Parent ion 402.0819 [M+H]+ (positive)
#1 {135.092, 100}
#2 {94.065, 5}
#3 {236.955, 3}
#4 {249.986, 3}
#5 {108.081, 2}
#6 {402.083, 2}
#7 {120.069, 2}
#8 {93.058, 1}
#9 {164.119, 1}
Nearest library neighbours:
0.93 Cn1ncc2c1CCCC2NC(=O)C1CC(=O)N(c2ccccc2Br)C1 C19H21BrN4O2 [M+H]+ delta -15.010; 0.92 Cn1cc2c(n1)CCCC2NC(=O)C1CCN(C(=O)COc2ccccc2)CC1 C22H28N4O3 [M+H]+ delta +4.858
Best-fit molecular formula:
C19H20BrN3O2
Formula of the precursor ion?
C19H21BrN3O2+
Give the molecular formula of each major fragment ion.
236.955 C10H6BrO2+; 135.092 C8H11N2+; 94.065 C6H8N+
Structure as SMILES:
Cc1cc(Br)cc2cc(C(=O)N(C)C3CCCc4c3cnn4C)oc12
MS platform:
Bruker timsTOF Pro 2
Which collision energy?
40 eV
CCS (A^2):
196.3
